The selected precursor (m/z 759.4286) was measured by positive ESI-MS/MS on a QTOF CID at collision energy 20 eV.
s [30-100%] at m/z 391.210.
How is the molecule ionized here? [2M+Na]+. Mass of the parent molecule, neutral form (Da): 368.2212. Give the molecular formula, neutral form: C21H28N4O2. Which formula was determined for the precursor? C42H56N8NaO4+. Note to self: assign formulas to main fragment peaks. 391.210 C21H28N4NaO2+.
